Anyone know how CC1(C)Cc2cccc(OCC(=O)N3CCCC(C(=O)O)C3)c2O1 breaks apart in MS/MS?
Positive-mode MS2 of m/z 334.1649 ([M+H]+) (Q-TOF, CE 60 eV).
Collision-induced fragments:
| m/z | rel. int. |
|---|---|
| 77.0391 | 169 |
| 79.0546 | 98 |
| 82.0655 | 236 |
| 83.0728 | 75 |
| 84.0812 | 999 |
| 91.0548 | 302 |
| 94.0657 | 76 |
| 99.0448 | 86 |
| 103.0554 | 121 |
| 105.0344 | 66 |
| 107.0501 | 130 |
| 110.0610 | 202 |
| 112.0767 | 75 |
| 121.0658 | 63 |
| 126.0925 | 698 |
| 128.0715 | 318 |
| 131.0496 | 125 |
| 135.0447 | 504 |
| 142.0866 | 93 |
| 149.0604 | 163 |
CCS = 177.4
